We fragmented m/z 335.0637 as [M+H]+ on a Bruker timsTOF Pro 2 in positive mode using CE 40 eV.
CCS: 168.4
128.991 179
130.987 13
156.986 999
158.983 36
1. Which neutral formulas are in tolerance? C10H19FO7S2 (+2.4 ppm), C13H16ClFN2O3S (+3.0 ppm), C18H10N2O5 (-7.6 ppm), C8H19ClN4O4S2 (+8.4 ppm); 111 CHNOPSFCl formulas within 10 ppm
2. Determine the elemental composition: C13H16ClFN2O3S
3. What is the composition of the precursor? C13H17ClFN2O3S+
4. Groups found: amide; sulfonamide; benzene ring; piperazine; aryl fluoride; aryl chloride
5. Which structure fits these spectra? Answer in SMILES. CC1CN(C(=O)c2ccc(F)c(Cl)c2)CCN1S(C)(=O)=O
6. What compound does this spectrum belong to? (2S)-4-(3-chloro-4-fluorobenzoyl)-1-methanesulfonyl-2-methylpiperazine
